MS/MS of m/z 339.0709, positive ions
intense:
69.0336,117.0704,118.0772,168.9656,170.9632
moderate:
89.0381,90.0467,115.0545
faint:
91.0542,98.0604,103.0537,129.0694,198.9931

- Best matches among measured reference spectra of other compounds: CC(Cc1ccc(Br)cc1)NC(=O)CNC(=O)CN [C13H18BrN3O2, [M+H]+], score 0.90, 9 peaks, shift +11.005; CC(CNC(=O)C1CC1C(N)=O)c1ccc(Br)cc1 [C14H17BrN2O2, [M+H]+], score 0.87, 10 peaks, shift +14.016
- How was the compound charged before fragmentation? [M+H]+
- So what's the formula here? C15H19BrN2O2
- Structure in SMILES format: CC(Cc1ccc(Br)cc1)NC(=O)CNC(=O)C1CC1
- Instrument: Bruker timsTOF Pro 2
- Which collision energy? 60 eV
- CCS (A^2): 166.9
